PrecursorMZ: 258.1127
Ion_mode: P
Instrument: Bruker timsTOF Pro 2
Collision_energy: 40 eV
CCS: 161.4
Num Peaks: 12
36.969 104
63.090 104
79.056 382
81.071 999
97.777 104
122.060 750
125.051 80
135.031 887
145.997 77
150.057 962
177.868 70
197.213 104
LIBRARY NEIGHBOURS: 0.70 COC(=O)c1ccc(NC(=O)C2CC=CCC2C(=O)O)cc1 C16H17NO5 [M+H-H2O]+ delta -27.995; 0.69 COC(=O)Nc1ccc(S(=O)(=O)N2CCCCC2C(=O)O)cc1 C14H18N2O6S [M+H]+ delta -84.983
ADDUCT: [M+H-H2O]+
NEUTRAL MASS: 275.1158
FORMULA: C15H17NO4
FRAGMENTS: 135.031 C7H5NO2+, 122.060 C7H8NO+, 81.071 C6H9+
NAME: 4-(cyclohex-3-ene-1-amido)-2-methoxybenzoic acid
SMILES: C1(C(=O)Nc2ccc(C(=O)O)c(OC)c2)CC=CCC1
